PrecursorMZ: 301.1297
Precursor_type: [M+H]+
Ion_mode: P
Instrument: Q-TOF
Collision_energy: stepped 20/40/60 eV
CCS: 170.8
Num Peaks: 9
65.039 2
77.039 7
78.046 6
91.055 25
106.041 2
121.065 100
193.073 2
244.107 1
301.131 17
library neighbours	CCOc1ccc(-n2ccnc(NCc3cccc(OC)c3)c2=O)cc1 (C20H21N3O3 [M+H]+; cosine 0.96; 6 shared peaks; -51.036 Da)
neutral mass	300.1222
candidate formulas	C15H16N4O3 (+0.6 ppm), C10H16F4N4O2 (+4.9 ppm), C13H13FN8 (-7.7 ppm), C9H21ClN4O5 (+7.9 ppm), C11H12N10O (+9.6 ppm); 37 CHNOPSFCl formulas within 10 ppm
formula	C15H16N4O3
fragments	121.065 C8H9O+; 91.055 C7H7+; 77.039 C6H5+
diagnostic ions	91.055 = benzyl/tropylium; 77.039 = phenyl
groups	methoxy; benzene ring; imidazole; pyrimidine
smiles	c1cc(Cn2cnc3c2c(=O)n(C)c(=O)n3C)cc(OC)c1
